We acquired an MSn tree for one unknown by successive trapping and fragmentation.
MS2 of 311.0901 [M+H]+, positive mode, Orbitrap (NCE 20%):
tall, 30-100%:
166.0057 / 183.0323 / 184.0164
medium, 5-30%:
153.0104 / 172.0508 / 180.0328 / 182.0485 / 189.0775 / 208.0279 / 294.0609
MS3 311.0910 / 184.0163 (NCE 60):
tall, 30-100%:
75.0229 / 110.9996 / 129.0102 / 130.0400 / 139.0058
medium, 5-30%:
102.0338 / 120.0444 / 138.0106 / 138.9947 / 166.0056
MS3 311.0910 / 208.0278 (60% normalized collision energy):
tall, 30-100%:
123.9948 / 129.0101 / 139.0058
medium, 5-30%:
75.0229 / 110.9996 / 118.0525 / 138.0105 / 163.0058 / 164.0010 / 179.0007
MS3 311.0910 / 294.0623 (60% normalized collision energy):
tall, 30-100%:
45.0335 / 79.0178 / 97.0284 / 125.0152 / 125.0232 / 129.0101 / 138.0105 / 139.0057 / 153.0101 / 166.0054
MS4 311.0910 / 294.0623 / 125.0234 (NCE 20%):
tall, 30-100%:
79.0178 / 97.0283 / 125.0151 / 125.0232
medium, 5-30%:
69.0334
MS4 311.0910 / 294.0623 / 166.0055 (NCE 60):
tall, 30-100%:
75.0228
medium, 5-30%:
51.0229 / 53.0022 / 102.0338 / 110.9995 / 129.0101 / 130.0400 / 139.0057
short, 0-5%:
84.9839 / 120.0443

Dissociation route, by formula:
C13H16ClN4O3+, minus C4H9NO2 gives C9H7ClN3O+
C13H16ClN4O3+, minus H3N gives C13H13ClN3O3+, minus C5H8N2O2 gives C8H5ClNO+
formula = C13H15ClN4O3
smiles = COCCc1nc(CNc2ccc(Cl)cc2C(N)=O)no1
